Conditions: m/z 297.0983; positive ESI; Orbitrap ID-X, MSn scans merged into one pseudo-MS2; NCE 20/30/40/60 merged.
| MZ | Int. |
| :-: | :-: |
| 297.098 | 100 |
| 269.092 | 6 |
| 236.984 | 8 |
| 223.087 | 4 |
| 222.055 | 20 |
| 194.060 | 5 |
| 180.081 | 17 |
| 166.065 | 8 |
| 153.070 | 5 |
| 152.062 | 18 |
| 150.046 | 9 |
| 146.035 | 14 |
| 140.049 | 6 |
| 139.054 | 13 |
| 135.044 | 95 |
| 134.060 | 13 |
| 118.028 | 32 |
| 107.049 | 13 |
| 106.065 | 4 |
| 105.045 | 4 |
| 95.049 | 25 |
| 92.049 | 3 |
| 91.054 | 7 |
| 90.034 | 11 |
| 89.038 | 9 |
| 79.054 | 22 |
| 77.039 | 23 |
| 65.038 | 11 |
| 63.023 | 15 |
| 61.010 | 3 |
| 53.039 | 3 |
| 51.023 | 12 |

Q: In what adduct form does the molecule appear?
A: [M+H]+
Q: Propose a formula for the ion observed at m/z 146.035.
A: C7H4N3O+
Q: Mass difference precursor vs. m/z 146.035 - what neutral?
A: C8H9NO2
Q: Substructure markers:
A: 91.054 = benzyl/tropylium; 77.039 = phenyl
Q: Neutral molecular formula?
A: C15H12N4O3
Q: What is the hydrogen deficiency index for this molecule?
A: 12
Q: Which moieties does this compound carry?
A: carboxylic acid, amide, benzene ring
Q: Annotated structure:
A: O=C(O)c1cccc(CNC(=O)c2ccc3n[nH]nc3c2)c1
